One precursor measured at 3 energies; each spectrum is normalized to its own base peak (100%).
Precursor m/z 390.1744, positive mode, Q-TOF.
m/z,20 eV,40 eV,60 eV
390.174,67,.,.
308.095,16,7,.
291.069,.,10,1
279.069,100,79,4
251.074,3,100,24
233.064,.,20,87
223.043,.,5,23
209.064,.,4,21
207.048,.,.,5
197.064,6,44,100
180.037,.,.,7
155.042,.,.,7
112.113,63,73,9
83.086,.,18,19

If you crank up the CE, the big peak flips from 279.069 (C12H9F2N4O2+) to 197.064 (C8H7F2N4+).
{"adduct": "[M+H]+", "fragments": "308.095 C16H11FN5O+, 279.069 C12H9F2N4O2+, 251.074 C11H9F2N4O+, 233.064 C11H7F2N4+, 223.043 C9H5F2N4O+, 209.064 C9H7F2N4+, 197.064 C8H7F2N4+, 112.113 C7H14N+", "formula": "C19H21F2N5O2", "smiles": "O=C(Nc1nc(-c2c(F)cccc2F)n[nH]1)C1CC(=O)N(C2CCCCC2)C1"}
